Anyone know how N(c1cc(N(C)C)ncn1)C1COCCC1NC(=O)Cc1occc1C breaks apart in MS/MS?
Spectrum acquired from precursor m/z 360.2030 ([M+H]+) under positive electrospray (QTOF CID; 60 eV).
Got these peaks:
80.0377/11.0(C4H4N2+) 83.0501/27.4(C5H7O+) 95.0500/100.0(C6H7O+) 95.0613/71.6(C5H7N2+) 96.0590/10.7(C6H8O+) 109.0643/10.7 112.0878/10.1 139.0985/89.2(C6H11N4+) 148.0878/10.5(C8H10N3+) 151.0986/52.3(C7H11N4+) 162.0936/11.1(C10H12NO+) 163.0986/64.9(C8H11N4+) 165.1140/60.2(C8H13N4+) 175.0987/16.0(C9H11N4+) 176.1066/33.5(C11H14NO+) 189.1140/28.4(C10H13N4+) 191.1299/67.8(C10H15N4+) 193.1090/16.4(C9H13N4O+) 203.1296/14.7(C11H15N4+) 221.1403/19.6(C11H17N4O+)
